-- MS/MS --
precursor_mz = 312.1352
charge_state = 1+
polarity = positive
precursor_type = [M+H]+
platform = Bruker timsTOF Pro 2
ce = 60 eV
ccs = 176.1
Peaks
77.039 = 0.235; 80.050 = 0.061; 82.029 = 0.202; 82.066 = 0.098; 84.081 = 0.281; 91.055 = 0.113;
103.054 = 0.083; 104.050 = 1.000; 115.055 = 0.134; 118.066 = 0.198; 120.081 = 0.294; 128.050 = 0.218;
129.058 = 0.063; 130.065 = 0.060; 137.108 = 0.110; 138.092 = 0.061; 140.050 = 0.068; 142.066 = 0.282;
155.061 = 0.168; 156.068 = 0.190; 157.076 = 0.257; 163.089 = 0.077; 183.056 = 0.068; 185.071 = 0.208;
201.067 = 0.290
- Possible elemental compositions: C17H17N3O3 (+3.0 ppm), C11H19F2N3O5 (-4.4 ppm), C12H23F2N3S2 (-7.1 ppm), C12H17F4N3O2 (+7.2 ppm), C17H20ClF2N (+8.6 ppm); 36 CHNOPSFCl formulas within 10 ppm
- What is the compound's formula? C17H17N3O3
- 2D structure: O=C(O)C1CCCCN1C(=O)c1cnc(-c2ccccc2)nc1
